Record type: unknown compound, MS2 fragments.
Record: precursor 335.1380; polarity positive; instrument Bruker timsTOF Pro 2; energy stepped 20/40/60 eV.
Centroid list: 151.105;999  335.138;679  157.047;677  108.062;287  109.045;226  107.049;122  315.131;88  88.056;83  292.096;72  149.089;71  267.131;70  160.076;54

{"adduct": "[M+H]+", "neutral_mass": "334.1304", "fragments": "315.131 C15H18F3N2O2+, 151.105 C6H13F2N2+, 109.045 C7H6F+, 108.062 C4H8F2N+, 107.049 C7H7O+", "formula": "C15H18F4N2O2", "groups": "amide, tertiary amine, benzene ring, piperazine", "smiles": "C(C(=O)N1CCN(CC(F)F)CC1)c1cccc(OC(F)F)c1"}
